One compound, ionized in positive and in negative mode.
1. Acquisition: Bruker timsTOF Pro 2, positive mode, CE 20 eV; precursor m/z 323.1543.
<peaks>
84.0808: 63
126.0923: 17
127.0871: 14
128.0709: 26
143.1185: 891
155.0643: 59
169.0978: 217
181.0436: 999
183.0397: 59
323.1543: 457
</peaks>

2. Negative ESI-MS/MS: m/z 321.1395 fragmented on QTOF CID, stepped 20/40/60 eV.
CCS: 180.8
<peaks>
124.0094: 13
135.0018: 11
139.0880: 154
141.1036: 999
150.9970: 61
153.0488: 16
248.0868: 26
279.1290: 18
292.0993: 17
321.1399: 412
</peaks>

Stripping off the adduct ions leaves 322.1470 from 323.1543 as [M+H]+; 322.1468 from 321.1395 as [M-H]-.
{"formula": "C15H22N4O2S", "fragments": "from the [M+H]+ precursor, 181.0436 C8H9N2OS+, 169.0978 C8H13N2O2+, 155.0643 C7H11N2S+, 143.1185 C7H15N2O+, 84.0808 C5H10N+", "smiles": "CCSc1ccc(NC(=O)N2CCCC(NC(C)=O)C2)cn1", "name": "3-acetamido-N-[6-(ethylsulfanyl)pyridin-3-yl]piperidine-1-carboxamide"}
